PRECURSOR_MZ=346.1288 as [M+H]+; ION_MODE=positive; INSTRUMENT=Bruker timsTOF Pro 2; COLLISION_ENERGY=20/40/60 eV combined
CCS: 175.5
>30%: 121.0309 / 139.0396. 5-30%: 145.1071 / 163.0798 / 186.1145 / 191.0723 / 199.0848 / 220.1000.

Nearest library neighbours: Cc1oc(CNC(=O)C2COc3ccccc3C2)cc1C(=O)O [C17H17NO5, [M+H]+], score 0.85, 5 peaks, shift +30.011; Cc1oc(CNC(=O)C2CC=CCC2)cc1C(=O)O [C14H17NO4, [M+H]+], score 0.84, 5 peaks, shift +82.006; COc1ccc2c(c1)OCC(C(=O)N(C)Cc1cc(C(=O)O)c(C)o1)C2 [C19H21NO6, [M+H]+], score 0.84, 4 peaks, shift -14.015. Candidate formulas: C18H19NO6 (+0.8 ppm), C11H16F5N5O2 (-2.6 ppm), C10H22F2N5O2PS (+4.4 ppm); 67 CHNOPSFCl formulas within 10 ppm. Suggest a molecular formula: C18H19NO6. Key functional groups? carboxylic acid; amide; methoxy; benzene ring; furan. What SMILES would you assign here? c12cc(OC)ccc1CC(C(=O)NCc1cc(C(=O)O)c(C)o1)CO2. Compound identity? 5-{[(7-methoxy-3,4-dihydro-2H-1-benzopyran-3-yl)formamido]methyl}-2-methylfuran-3-carboxylic acid.
